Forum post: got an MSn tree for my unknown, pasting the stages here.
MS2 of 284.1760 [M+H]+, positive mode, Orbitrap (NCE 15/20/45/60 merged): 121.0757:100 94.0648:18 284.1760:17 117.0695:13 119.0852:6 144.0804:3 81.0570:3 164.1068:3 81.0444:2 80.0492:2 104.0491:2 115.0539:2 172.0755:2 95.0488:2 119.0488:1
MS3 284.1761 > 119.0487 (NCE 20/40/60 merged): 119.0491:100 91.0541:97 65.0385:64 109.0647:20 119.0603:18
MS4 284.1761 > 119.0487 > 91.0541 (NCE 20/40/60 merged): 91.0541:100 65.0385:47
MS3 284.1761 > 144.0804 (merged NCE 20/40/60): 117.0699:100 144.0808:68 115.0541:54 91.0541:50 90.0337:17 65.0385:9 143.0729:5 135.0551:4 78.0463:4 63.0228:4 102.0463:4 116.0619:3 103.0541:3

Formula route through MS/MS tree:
C17H22N3O+ -(C9H15N3)-> C8H7O+ -(CO)-> C7H7+
C17H22N3O+ -(C7H12N2O)-> C10H10N+
Formula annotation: C17H21N3O. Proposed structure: CCc1cccc(CC(=O)NC2CCCc3cn[nH]c32)c1.
